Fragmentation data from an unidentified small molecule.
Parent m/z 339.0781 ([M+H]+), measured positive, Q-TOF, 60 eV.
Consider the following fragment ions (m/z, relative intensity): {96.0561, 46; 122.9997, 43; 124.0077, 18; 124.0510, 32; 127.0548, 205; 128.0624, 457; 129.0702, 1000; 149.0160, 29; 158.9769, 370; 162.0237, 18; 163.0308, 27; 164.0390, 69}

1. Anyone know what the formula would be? C15H16Cl2N4O
2. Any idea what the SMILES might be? Cc1n[nH]c(CC(=O)NC(c2c(Cl)cccc2Cl)C2CC2)n1
